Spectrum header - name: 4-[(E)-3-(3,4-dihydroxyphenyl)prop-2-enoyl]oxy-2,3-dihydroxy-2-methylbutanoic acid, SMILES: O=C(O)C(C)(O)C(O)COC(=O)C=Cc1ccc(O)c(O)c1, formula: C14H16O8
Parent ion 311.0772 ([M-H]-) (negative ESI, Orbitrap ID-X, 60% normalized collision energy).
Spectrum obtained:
Strong (30-100%):
89.0241 135.0450
Medium (5-30%):
71.0136 73.0292 131.0347 133.0293 134.0371 149.0454
Weak (0-5%):
41.0030 43.0186 44.9979 59.0135 87.0085 103.0398 107.0500 161.0243
